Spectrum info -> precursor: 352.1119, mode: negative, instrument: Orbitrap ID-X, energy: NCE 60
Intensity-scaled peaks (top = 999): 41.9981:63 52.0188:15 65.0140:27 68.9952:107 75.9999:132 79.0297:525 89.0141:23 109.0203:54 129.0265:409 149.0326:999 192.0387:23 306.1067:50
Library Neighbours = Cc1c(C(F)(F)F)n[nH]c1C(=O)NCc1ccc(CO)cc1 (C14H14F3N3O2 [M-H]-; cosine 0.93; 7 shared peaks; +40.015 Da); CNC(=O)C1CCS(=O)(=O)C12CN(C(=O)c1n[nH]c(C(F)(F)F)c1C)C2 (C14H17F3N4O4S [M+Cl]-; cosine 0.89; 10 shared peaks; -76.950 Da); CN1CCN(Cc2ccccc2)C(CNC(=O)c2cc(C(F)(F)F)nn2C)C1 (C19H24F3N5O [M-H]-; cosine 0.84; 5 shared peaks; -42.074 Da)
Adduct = [M+HCOO]-
Formula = C12H16F3N3O3
Precursor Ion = C13H17F3N3O5-
Neutral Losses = CH2O2 (formic acid from the adduct) to 306.1067
Diagnostic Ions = 41.9981 = cyanate
Smiles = Cc1c(C(=O)NC2(CCO)CCOC2)n[nH]c1C(F)(F)F
